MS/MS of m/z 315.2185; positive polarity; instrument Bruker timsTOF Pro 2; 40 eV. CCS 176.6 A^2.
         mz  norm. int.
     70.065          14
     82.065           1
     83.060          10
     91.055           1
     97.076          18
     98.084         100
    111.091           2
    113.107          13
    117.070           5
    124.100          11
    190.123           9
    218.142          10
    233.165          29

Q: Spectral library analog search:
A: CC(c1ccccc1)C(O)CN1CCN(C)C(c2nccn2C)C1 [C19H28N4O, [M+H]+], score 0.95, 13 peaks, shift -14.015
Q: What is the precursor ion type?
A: [M+H]+
Q: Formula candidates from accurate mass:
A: C18H26N4O (+1.8 ppm), C18H34S2 (+3.3 ppm), C15H30N4OS (-8.9 ppm); 13 CHNOPSFCl formulas within 10 ppm
Q: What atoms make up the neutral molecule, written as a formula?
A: C18H26N4O
Q: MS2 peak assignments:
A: 233.165 C14H21N2O+; 113.107 C6H13N2+; 98.084 C5H10N2+; 97.076 C5H9N2+; 70.065 C4H8N+
Q: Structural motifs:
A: alcohol; tertiary amine; benzene ring; piperazine; imidazole
Q: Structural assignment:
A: N1(C)CCN(CC(O)Cc2ccccc2)CC1c1nccn1C
Q: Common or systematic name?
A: 1-[4-methyl-3-(1-methyl-1H-imidazol-2-yl)piperazin-1-yl]-3-phenylpropan-2-ol
